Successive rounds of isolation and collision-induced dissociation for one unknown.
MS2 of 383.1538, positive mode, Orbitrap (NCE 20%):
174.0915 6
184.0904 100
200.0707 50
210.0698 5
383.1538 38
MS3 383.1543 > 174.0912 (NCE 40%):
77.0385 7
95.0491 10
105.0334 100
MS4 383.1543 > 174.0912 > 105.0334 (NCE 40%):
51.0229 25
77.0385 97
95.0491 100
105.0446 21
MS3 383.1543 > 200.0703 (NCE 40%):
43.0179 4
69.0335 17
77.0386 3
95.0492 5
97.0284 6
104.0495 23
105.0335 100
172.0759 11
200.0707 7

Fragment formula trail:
C20H23N4O2S+ -(C9H11N3OS)-> C11H12NO+
C20H23N4O2S+ -(C8H13N3S)-> C12H10NO2+
Question: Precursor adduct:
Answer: [M+H]+
Question: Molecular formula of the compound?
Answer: C20H22N4O2S
Question: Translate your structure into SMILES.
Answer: c1(CC(=O)Nc2ncc(C3CCNCC3)s2)nc(-c2ccccc2)oc1C
